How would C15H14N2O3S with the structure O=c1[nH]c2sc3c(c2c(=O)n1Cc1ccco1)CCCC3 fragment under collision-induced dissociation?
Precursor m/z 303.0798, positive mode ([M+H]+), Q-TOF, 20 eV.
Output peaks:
+++ [over 30%]: 81.034 [C5H5O+] / 235.054 [C11H11N2O2S+]
++ [5 to 30%]: 206.027 [C10H8NO2S+] / 303.081 [C15H15N2O3S+]
Collision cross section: 164.9
